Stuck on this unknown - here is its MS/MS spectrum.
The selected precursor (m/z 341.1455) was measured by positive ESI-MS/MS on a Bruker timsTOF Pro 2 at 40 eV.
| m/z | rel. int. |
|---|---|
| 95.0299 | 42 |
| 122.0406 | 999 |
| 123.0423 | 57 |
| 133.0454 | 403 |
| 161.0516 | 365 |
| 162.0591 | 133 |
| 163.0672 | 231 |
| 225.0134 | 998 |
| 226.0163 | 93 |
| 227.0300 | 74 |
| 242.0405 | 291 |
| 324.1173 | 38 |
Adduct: [M+H]+
What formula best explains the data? C15H21FN4O2S
Compound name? N-(2-amino-2-ethylbutyl)-1-(2-fluorophenyl)-1H-pyrazole-4-sulfonamide
Canonical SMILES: CCC(N)(CC)CNS(=O)(=O)c1cnn(-c2ccccc2F)c1
